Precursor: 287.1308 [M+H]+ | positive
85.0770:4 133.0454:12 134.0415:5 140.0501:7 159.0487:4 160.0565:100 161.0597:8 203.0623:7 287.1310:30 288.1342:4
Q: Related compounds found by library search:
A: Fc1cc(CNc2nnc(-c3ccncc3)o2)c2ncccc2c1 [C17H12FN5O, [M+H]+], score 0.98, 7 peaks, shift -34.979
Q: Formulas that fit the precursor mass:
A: C12H24F2OS2 (-0.5 ppm), C9H23ClN4O2S (+1.7 ppm), C15H15FN4O (+1.9 ppm), C16H24Cl2 (-6.9 ppm), C10H21F2N2O3P (-7.9 ppm); 31 CHNOPSFCl formulas within 10 ppm
Q: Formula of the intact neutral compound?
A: C15H15FN4O
Q: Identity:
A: N-[(6-fluoroquinolin-8-yl)methyl]-5-propyl-1,3,4-oxadiazol-2-amine
Q: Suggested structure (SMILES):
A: CCCc1nnc(NCc2cc(F)cc3cccnc23)o1
Q: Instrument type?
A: Bruker timsTOF Pro 2
Q: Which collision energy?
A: 20/40/60 eV combined
Q: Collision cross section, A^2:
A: 164.6
